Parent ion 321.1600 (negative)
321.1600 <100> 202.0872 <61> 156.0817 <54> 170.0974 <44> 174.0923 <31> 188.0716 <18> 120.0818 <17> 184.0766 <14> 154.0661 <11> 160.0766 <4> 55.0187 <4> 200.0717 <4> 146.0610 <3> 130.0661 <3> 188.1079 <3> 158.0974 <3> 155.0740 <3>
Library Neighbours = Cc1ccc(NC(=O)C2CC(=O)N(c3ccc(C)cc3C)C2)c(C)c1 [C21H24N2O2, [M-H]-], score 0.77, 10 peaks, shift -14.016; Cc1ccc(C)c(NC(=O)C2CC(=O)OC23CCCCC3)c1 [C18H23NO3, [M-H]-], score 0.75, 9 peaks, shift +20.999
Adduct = [M-H]-
Neutral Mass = 322.1681
Formula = C20H22N2O2
Fragments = 202.0872 C12H12NO2-, 188.0716 C11H10NO2-, 184.0766 C12H10NO-, 174.0923 C11H12NO-, 170.0974 C12H12N-, 156.0817 C11H10N-, 154.0661 C11H8N-, 120.0818 C8H10N-
Smiles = Cc1cccc(C)c1NC(=O)C1CC(=O)N(Cc2ccccc2)C1
Instrument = Orbitrap ID-X, MSn scans merged into one pseudo-MS2
Collision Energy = NCE 20/40/45/60 merged
